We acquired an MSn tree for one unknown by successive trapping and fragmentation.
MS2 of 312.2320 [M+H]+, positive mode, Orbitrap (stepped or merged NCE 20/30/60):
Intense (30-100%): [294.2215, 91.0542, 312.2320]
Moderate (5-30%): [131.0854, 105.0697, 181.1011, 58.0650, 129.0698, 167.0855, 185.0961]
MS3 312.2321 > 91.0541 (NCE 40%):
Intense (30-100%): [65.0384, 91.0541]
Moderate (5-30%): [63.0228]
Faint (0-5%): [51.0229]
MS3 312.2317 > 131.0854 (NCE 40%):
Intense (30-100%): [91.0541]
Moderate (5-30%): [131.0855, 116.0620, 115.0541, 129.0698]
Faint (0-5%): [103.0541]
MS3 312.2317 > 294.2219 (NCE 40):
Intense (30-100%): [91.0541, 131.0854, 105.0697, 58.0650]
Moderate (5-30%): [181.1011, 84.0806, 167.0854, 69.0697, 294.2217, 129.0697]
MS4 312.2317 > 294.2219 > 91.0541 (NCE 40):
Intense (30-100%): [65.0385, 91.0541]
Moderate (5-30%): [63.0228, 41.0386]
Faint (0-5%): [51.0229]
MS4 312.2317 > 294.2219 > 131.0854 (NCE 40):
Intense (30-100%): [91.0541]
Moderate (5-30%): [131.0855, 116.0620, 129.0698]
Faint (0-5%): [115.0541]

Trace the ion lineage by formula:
C21H30NO+ -(C14H23NO)-> C7H7+
C21H30NO+ -(C11H19NO)-> C10H11+
C21H30NO+ -(H2O)-> C21H28N+ -(C14H21N)-> C7H7+
C21H30NO+ -(H2O)-> C21H28N+ -(C11H17N)-> C10H11+
Q: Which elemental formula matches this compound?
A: C21H29NO
Q: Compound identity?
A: 6-(dimethylamino)-3-methyl-1,2-diphenyl-3-hexanol
Q: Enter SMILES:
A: CN(C)CCCC(C)(O)C(Cc1ccccc1)c1ccccc1
